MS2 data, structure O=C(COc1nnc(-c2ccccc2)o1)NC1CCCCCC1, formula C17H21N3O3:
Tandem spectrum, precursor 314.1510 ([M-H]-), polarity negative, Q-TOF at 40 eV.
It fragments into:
small peaks, 0-5%: m/z 161.0342 [C8H5N2O2-], 168.1028 [C9H14NO2-], 216.1389
mid-size peaks, 5-30%: m/z 97.0045 [C3HN2O2-], 167.1185
big peaks, 30-100%: m/z 102.0358, 120.0461, 194.1065
